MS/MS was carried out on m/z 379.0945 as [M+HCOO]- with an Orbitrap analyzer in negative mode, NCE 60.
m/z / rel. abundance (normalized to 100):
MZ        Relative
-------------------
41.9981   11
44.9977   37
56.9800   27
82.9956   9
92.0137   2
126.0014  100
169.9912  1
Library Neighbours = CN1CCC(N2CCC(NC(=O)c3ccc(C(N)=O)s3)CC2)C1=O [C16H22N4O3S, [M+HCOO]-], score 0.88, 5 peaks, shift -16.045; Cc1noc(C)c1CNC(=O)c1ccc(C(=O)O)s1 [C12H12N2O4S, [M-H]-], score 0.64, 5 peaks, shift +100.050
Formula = C14H17F3N2O2S
Smiles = NC(=O)c1ccc(C(=O)NCC2CCC(C(F)(F)F)CC2)s1
